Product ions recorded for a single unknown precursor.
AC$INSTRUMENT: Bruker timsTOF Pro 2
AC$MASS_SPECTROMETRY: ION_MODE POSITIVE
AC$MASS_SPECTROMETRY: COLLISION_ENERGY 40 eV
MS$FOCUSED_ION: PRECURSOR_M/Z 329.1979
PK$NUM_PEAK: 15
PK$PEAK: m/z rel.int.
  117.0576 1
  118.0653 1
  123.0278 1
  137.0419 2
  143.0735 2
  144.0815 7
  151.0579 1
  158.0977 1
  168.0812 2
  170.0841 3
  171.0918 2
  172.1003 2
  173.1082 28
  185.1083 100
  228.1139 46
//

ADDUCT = [M+H]+
FORMULA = C18H24N4O2
SMILES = Cc1nn(-c2ccccc2)c(C)c1CNC(=O)NCC1CCOC1
